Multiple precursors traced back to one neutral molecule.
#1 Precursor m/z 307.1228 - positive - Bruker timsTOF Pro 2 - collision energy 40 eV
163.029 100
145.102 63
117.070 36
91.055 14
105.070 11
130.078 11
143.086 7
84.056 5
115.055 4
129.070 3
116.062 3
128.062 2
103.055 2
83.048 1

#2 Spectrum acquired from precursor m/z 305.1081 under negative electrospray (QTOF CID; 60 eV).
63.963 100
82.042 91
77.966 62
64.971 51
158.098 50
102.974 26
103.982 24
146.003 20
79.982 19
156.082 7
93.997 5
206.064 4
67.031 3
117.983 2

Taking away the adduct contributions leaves 306.1155 from 307.1228 as [M+H]+; 306.1154 from 305.1081 as [M-H]-.
formula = C14H18N4O2S
fragments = from the [M-H]- precursor, 158.098 C11H12N-, 82.042 C3H4N3-, 77.966 NO2S-, 64.971 HO2S-, 63.963 O2S-
smiles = Cn1nncc1S(=O)(=O)NCC1CCCc2ccccc21
